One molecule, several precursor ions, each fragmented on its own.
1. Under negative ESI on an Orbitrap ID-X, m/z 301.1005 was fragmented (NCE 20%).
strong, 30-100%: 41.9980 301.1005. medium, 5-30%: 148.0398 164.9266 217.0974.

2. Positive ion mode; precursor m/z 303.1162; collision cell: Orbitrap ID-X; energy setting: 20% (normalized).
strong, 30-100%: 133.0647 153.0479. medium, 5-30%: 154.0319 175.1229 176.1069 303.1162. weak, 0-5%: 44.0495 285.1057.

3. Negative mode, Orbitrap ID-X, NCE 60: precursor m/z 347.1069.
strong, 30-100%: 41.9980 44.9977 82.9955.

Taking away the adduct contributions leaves 302.1078 from 301.1005 as [M-H]-, 302.1089 from 303.1162 as [M+H]+, 302.1087 from 347.1069 as [M+HCOO]-.
Provide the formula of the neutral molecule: C16H18N2O2S
Formula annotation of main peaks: from the [M+H]+ precursor, 176.1069 C11H14NO+; 175.1229 C11H15N2+; 154.0319 C7H8NOS+; 153.0479 C7H9N2S+; 133.0647 C9H9O+
Enter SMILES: C(C)c1ccc(C(=O)NCCNC(=O)c2cccs2)cc1
